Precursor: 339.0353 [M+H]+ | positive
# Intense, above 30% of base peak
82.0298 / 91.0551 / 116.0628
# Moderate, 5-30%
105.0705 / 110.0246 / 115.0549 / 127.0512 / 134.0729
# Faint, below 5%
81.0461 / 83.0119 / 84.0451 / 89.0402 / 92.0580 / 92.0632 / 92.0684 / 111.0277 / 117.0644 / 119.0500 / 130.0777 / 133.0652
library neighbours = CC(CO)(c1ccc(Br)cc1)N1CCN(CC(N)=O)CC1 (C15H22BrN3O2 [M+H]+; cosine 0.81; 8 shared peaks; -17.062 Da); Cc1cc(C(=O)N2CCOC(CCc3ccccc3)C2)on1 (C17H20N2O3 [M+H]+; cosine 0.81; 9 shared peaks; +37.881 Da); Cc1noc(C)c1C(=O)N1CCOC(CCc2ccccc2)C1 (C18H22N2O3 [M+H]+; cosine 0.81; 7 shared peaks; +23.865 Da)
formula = C14H15BrN2O3
fragments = 134.0729 C9H10O+; 127.0512 C5H7N2O2+; 116.0628 C9H8+; 115.0549 C9H7+; 110.0246 C5H4NO2+; 105.0705 C8H9+; 84.0451 C4H6NO+; 82.0298 C4H4NO+
groups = amide, alcohol, benzene ring, aryl bromide
smiles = Cc1nocc1C(=O)NC(C)(CO)c1cccc(Br)c1
instrument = Bruker timsTOF Pro 2
collision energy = 60 eV
ccs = 169.5
